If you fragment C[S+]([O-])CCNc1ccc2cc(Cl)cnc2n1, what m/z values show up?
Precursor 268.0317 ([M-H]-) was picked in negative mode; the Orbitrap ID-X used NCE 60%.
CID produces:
tall, > 30 % | 178.0170 [C8H5ClN3-], 60.9748 [CHOS-], 177.0218 [C9H6ClN2-], 77.0061 [C2H5OS-], 48.9749 [HOS-]
medium, 5–30 % | 140.0248 [C8H2N3-], 151.0061
